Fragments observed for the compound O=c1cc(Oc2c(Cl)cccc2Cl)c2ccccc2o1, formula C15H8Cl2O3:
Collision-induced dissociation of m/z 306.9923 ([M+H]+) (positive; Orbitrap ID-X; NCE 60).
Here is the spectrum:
strong (>30%): 228.034 199.031 165.070 118.041 90.046
medium (5-30%): 306.993 215.027 193.065 181.065 146.036 145.028 121.028 102.046 89.038
